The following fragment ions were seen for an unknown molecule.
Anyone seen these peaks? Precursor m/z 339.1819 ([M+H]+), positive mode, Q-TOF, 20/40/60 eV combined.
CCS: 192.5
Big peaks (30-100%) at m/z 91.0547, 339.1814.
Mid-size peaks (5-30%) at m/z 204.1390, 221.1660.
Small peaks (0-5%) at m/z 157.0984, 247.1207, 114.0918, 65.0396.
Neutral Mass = 338.1743
Precursor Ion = C19H23N4O2+
Fragments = 221.1660 C13H21N2O+, 204.1390 C13H18NO+, 91.0547 C7H7+
Diagnostic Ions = 91.0547 = benzyl/tropylium
Formula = C19H22N4O2
Rdbe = 11
Groups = amide, alcohol, tertiary amine, nitrile, benzene ring, piperidine
Smiles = N#Cc1c[nH]c(C(=O)NC2CN(Cc3ccccc3)CCC2CO)c1
Name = N-[1-benzyl-4-(hydroxymethyl)piperidin-3-yl]-4-cyano-1H-pyrrole-2-carboxamide
